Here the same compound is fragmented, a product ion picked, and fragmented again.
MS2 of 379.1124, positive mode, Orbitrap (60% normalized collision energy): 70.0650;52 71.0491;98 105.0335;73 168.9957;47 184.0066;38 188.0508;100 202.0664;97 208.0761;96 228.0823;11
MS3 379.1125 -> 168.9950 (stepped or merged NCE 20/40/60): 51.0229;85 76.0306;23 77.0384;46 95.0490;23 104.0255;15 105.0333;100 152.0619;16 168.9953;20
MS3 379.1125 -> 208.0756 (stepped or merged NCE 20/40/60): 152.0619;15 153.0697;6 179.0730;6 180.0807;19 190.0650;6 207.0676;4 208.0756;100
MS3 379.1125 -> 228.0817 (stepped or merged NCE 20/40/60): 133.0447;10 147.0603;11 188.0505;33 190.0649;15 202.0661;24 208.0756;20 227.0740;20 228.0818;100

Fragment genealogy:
C18H20FN2O4S+ -(C11H15FN2O)-> C7H5O3S+
C18H20FN2O4S+ -(C4H10FNO3S)-> C14H10NO+
C18H20FN2O4S+ -(C4H9NO3S)-> C14H11FNO+
Adduct: [M+H]+
Formula: C18H19FN2O4S
Smiles: c1cc(NC(=O)c2cccc(S(=O)(=O)NC3CCOC3)c2)cc(C)c1F
